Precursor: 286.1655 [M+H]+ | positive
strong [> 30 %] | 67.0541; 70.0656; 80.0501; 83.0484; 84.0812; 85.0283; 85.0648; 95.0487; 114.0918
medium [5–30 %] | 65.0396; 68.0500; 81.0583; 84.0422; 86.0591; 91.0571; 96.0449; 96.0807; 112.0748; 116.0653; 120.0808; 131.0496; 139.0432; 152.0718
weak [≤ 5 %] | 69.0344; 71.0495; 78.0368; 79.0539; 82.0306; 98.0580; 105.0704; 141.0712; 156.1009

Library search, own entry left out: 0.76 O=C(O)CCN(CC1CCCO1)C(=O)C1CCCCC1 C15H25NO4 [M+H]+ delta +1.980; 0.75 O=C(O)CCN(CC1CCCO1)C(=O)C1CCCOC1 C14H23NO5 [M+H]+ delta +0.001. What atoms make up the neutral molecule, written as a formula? C14H23NO5. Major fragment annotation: 114.0918 C6H12NO+; 85.0648 C5H9O+; 85.0283 C4H5O2+; 70.0656 C4H8N+; 67.0541 C5H7+. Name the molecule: 3-[1-(2-ethoxycyclopropyl)-N-[(oxolan-2-yl)methyl]formamido]propanoic acid. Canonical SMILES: CCOC1CC1C(=O)N(CCC(=O)O)CC1CCCO1. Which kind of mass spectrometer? Bruker timsTOF Pro 2. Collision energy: 60 eV. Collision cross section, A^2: 164.3.
